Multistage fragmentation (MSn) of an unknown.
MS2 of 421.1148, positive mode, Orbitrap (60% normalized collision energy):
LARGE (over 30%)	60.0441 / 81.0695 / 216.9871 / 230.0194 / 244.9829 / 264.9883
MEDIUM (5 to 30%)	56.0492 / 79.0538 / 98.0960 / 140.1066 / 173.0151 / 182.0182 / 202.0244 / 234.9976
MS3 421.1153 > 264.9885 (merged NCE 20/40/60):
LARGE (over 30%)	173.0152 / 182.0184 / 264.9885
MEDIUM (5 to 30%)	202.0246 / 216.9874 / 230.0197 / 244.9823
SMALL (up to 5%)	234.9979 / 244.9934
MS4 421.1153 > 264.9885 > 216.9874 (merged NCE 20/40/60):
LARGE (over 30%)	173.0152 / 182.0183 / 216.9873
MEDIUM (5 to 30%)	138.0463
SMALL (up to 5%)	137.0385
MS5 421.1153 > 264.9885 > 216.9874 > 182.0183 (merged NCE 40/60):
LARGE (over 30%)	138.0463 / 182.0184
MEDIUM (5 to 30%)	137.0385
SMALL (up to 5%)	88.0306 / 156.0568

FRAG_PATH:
C21H23ClFN2O2S+ -(C8H16N2O)-> C13H7ClFOS+ -(CHFO)-> C12H6ClS+ -(Cl)-> C12H6S+
Which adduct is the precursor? [M+H]+
Deduce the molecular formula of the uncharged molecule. C21H22ClFN2O2S
SMILES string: CC(=O)NC1CCC(NC(=O)c2c(F)cccc2Sc2ccc(Cl)cc2)CC1
